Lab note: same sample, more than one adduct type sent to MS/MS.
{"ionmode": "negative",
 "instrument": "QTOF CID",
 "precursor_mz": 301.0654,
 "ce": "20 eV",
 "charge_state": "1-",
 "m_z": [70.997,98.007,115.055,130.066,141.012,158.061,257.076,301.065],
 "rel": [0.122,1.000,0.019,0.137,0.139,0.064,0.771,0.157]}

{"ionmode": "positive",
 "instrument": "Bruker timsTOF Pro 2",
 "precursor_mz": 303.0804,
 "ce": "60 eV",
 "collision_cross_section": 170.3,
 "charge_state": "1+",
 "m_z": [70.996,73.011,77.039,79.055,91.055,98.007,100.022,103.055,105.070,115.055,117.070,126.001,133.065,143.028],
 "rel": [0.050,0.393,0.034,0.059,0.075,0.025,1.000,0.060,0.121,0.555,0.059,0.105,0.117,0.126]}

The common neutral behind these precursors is 302.0727 from 301.0654 as [M-H]-; 302.0731 from 303.0804 as [M+H]+.
FORMULA	C15H14N2O3S
FRAGMENTS	from the [M+H]+ precursor, 143.028 C5H7N2OS+, 133.065 C9H9O+, 115.055 C9H7+, 105.070 C8H9+, 100.022 C4H6NS+
SMILES	Cc1ncsc1C(=O)NC1CC(C(=O)O)c2ccccc21
